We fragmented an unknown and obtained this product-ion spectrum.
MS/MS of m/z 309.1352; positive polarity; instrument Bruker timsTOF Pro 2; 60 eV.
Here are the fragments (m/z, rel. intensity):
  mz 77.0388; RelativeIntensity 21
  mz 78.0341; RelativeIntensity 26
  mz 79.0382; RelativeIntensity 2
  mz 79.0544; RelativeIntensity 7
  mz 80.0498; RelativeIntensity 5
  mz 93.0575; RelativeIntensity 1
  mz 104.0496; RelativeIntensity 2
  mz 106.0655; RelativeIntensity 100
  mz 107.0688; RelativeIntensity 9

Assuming [M+H]+, subtracting the adduct gives 309.1352 - 1.0073 = 308.1279 Da for the neutral.
Only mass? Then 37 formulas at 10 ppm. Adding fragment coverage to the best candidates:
C14H17FN4O3 -1.8 ppm, 100%
C17H16N4O2 +1.9 ppm, 100%
C15H21N2O3P -3.4 ppm, 100%
C14H20N4O2S -9.0 ppm, 100%
Candidate C17H16N4O2 preferred (+1.9 ppm, RDBE 12); candidates such as C14H17FN4O3 achieve the same coverage only with more heteroatom kinds.
Given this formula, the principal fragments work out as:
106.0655 C7H8N+, loss of C10H9N3O2
80.0498 C5H6N+, loss of C12H11N3O2
78.0341 C5H4N+, loss of C12H13N3O2
77.0388 C6H5+, loss of C11H12N4O2; phenyl
Assigned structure Cc1cc(-n2cncn2)ccc1C(=O)OCCc1cccnc1; molecular formula C17H16N4O2.
